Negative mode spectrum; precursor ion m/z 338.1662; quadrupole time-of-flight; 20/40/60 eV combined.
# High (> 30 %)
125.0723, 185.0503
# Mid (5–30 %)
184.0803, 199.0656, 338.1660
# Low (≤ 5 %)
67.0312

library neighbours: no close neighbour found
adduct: [M-H]-
formula: C15H25N5O2S
smiles: CC1CCC(NC(=O)CSc2nnnn2C2CCOCC2)CC1
